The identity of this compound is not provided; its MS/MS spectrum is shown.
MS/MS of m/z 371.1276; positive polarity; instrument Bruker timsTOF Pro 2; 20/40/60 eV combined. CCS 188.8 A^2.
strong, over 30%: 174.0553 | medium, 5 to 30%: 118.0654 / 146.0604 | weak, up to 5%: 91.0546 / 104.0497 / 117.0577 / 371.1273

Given [M+H]+, one obtains M = 371.1276 - 1.0073 = 370.1203 Da.
Formula: C19H19ClN4O2, +1.8 ppm, RDBE 12 (one of 120 candidates at 10 ppm).
Annotated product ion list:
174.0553 C10H8NO2+, loss of C9H12ClN3
146.0604 C9H8NO+, loss of C10H12ClN3O
118.0654 C8H8N+, loss of C11H12ClN3O2
91.0546 C7H7+, loss of C12H13ClN4O2; benzyl/tropylium
Structural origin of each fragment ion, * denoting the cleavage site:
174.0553 *C(=O)c1ccc2c(c1)CCC(=O)N2
146.0604 *c1ccc2c(c1)CCC(=O)N2
Record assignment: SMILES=O=C1CCc2cc(C(=O)N3CCN(c4ccc(Cl)cn4)CC3)ccc2N1; formula=C19H19ClN4O2
